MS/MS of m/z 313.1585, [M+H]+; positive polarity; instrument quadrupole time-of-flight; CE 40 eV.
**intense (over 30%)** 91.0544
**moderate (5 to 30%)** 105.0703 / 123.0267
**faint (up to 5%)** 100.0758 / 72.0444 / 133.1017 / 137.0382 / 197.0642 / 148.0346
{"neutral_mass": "312.1508", "fragments": "100.0758 C5H10NO+, 72.0444 C3H6NO+", "formula": "C15H24N2O3S", "rdbe": "5", "smiles": "CN(C)C(=O)CCNS(=O)(=O)c1ccccc1C(C)(C)C"}
